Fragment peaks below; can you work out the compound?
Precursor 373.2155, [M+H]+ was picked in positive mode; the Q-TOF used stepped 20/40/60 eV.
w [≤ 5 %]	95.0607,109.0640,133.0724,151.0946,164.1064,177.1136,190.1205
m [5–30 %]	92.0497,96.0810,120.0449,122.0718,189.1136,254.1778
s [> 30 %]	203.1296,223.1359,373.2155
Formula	C19H25FN6O
Groups	amide, aniline nitrogen, pyridine, pyrrolidine, pyrimidine
Smiles	c1(N(C)C)nccc(N2CC(F)CC2CN(C)C(=O)Cc2cccnc2)n1
